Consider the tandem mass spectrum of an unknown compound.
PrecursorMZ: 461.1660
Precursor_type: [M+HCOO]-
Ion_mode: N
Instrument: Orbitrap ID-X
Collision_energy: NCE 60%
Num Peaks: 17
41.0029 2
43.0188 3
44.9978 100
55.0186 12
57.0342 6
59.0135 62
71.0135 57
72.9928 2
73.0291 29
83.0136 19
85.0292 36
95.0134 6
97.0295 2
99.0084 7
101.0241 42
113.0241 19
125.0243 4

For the [M+HCOO]- case the neutral comes to 461.1660 - 44.9982 = 416.1678 Da.
Within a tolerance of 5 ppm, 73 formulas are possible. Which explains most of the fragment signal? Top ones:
C25H30Cl2O +1.0 ppm, 100%
C19H28O10 -1.1 ppm, 100%
C16H20N10O4 +2.2 ppm, 100%
Tie-break: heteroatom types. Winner C19H28O10 (-1.1 ppm, RDBE 6); runner-up C25H30Cl2O needs more element kinds.
My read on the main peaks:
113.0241 C5H5O3-, loss of C15H24O9; hexuronic-acid or hexose ring fragment
101.0241 C4H5O3-, loss of C16H24O9
85.0292 C4H5O2-, loss of C16H24O10
73.0291 C3H5O2-, loss of C17H24O10
71.0135 C3H3O2-, loss of C17H26O10
59.0135 C2H3O2-, loss of C18H26O10; acetate or sugar cross-ring ion
44.9978 CHO2-, loss of C19H28O10
Fragment-to-structure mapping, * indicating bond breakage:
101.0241 *OC(C)C(O)C(*)O
85.0292 *C(C)C(O)C(*)O
73.0291 *OC(C)C(*)O
71.0135 *OC(C)C(*)O
To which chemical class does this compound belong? Organic oxygen compounds > Organooxygen compounds > Carbohydrates and carbohydrate conjugates
So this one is hydrangeifolin I, C19H28O10, with SMILES CC1OC(OCC2OC(OCc3ccccc3)C(O)C(O)C2O)C(O)C(O)C1O.
